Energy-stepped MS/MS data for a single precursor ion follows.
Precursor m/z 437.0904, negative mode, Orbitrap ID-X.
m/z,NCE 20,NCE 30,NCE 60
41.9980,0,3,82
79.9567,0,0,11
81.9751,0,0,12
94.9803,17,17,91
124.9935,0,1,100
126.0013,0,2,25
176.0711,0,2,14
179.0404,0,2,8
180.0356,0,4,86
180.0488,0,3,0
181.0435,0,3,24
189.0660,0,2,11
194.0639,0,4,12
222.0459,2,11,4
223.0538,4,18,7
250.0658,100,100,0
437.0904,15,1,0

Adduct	[M-H]-
Fragments	250.0658 C11H12N3O2S-; 189.0660 C10H9N2O2-; 81.9751 C3NS-; 79.9567 O3S-; 41.9980 CNO-
Formula	C19H17F3N4O3S
Smiles	O=c1c2c(cnn1CC(=O)Nc1ccccc1C(F)(F)F)SCC(=O)N2CC1CC1
